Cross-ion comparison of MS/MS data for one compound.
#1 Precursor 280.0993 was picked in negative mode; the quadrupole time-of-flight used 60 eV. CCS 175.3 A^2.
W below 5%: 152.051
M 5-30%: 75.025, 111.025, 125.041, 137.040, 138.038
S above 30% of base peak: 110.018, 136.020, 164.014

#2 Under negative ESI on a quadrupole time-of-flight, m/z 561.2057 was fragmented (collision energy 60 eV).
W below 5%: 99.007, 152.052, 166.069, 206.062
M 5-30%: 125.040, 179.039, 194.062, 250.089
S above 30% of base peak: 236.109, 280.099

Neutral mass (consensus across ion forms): 281.1066 from 280.0993 as [M-H]-, 281.1065 from 561.2057 as [2M-H]-
formula	C14H16FNO4
fragments	from the [M-H]- precursor, 152.051 C8H7FNO-, 125.041 C7H6FO-, 111.025 C6H4FO-, 110.018 C6H3FO-
smiles	COc1ccc(C(C)N2CC(C(=O)O)CC2=O)cc1F
name	1-[1-(3-fluoro-4-methoxyphenyl)ethyl]-5-oxopyrrolidine-3-carboxylic acid
